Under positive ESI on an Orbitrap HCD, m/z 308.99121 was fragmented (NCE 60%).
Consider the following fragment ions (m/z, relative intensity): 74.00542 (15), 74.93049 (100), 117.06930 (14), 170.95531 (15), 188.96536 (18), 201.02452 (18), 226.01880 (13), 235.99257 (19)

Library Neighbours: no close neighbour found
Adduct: [M+H]+
Candidate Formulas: C9H8O10S (+0.4 ppm), C13H9ClN2OS2 (-1.8 ppm), C9H6ClFN2O7 (-2.7 ppm), C15H10Cl2OS (+3.2 ppm), C11ClF3N6 (+4.6 ppm); 42 CHNOPSFCl formulas within 5 ppm
Formula: C13H9ClN2OS2
Fragments: 226.01880 C12H6N2OS+
Smiles: CSc1nc2scc(-c3ccc(Cl)cc3)c2c(=O)[nH]1
